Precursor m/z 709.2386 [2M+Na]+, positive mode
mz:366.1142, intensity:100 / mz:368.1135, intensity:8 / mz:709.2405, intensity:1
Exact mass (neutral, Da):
343.1242
Which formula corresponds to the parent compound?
C19H21NO3S
Fragment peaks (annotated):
366.1142 C19H21NNaO3S+
Instrument:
Bruker timsTOF Pro 2
Collision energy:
20 eV
Collision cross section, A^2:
272.4
